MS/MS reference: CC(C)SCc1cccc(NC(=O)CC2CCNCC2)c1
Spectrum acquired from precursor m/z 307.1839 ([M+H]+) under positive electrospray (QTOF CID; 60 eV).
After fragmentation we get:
82.0660;100 "C5H8N+",80.0504;14 "C5H6N+",83.0500;8 "C5H7O+",106.0658;7 "C7H8N+",67.0427;6 "C4H5N+",107.0730;4 "C7H9N+",98.0973;3 "C6H12N+",79.0555;3 "C6H7+",126.0918;3 "C7H12NO+",90.0468;3 "C7H6+",89.0392;3 "C7H5+",108.0806;2 "C7H10N+",77.0395;2 "C6H5+"
CCS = 183.5
